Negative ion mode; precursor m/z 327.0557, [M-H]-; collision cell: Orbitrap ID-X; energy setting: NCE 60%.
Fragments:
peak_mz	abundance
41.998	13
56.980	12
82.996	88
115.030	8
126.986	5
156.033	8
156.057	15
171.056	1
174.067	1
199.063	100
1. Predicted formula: C15H12N4O3S
2. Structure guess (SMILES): Cc1nc(-c2cccc(NC(=O)c3ccc(C(=O)O)s3)c2)n[nH]1
3. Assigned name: 5-{[3-(5-methyl-1H-1,2,4-triazol-3-yl)phenyl]carbamoyl}thiophene-2-carboxylic acid
